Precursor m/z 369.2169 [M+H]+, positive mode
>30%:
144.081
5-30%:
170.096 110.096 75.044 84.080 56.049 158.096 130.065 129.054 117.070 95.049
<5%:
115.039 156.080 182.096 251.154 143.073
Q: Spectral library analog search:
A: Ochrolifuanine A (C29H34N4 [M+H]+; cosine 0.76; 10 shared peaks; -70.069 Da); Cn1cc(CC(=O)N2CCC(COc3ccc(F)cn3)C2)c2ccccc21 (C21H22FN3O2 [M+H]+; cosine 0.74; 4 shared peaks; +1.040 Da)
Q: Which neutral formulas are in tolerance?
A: C20H30F2N2S (-0.4 ppm), C19H32ClF3O (+0.7 ppm), C22H28N2O3 (-1.0 ppm), C17H31F3N2OS (-3.5 ppm), C16H34Cl2N4O (-3.6 ppm); 21 CHNOPSFCl formulas within 5 ppm
Q: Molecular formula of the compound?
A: C22H28N2O3
Q: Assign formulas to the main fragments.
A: 170.096 C12H12N+, 144.081 C10H10N+, 110.096 C7H12N+, 84.080 C5H10N+, 75.044 C3H7O2+
Q: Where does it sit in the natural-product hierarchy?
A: Alkaloids / Tryptophan alkaloids / Corynanthe type
Q: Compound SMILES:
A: CCC1CN2CCc3c([nH]c4ccccc34)C2CC1C(=COC)C(=O)OC
Q: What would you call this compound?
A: Hirsutine
Q: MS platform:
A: Orbitrap ID-X
Q: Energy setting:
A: NCE 60%
